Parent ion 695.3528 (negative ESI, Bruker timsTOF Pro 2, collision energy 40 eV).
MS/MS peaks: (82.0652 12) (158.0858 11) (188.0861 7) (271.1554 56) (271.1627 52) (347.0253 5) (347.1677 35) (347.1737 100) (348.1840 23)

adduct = [2M-H]-
neutral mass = 348.1798
precursor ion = C34H47N8O8-
fragments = 82.0652 C5H8N-
formula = C17H24N4O4
rdbe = 8
groups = carboxylic acid; amide; methoxy; piperidine; pyrrolidine
smiles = COCC1(C(=O)O)CCCN1C(=O)C1CCN(c2cnccn2)CC1
name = 2-(methoxymethyl)-1-[1-(pyrazin-2-yl)piperidine-4-carbonyl]pyrrolidine-2-carboxylic acid
